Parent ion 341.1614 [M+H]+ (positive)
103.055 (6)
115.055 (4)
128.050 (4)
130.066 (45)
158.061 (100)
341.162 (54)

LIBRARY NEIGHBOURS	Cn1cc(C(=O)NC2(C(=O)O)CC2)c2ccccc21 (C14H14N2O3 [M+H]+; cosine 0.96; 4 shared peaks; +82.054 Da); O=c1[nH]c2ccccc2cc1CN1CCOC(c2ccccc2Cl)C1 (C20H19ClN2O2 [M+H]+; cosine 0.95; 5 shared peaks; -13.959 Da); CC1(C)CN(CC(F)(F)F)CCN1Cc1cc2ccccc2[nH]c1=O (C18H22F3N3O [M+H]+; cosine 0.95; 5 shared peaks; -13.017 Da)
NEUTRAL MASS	340.1535
CANDIDATE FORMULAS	C18H20N4O3 (+1.7 ppm), C10H21F5N4O3 (+2.2 ppm), C14H24F3N2O2P (+4.0 ppm), C12H22F2N4O5 (-5.0 ppm), C11H17FN10O2 (+6.2 ppm); 49 CHNOPSFCl formulas within 10 ppm
FORMULA	C18H20N4O3
PRECURSOR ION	C18H21N4O3+
GROUPS	secondary amine, benzene ring, pyridine
SMILES	Cc1noc(C2CCC(CNCc3cc4ccccc4nc3O)O2)n1
INSTRUMENT	Bruker timsTOF Pro 2
COLLISION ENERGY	20/40/60 eV combined
CCS	177.6
